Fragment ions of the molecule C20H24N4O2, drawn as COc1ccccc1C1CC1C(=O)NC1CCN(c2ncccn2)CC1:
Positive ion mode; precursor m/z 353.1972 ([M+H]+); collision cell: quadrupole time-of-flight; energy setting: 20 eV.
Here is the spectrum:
Peak m/z  rel. int.  Ion
108.0563  4  C5H6N3+
147.0809  12  C10H11O+
160.0524  11  C8H6N3O+
162.1031  32  C9H12N3+
175.0759  100  C11H11O2+
179.1296  29  C9H15N4+
353.1979  69  C20H25N4O2+
